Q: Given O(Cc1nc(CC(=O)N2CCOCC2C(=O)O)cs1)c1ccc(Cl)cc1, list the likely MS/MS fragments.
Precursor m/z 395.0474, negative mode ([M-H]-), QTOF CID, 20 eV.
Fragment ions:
M/Z = 395.0469 351.0580 281.9989 263.9898 238.0101 219.9992 130.0512 126.9955
INTENSITY = 70 35 15 72 14 21 100 22
assignment = [C17H16ClN2O5S-] [C16H16ClN2O3S-] - [C12H7ClNO2S-] [C11H9ClNOS-] [C11H7ClNS-] [C5H8NO3-] [C6H4ClO-]
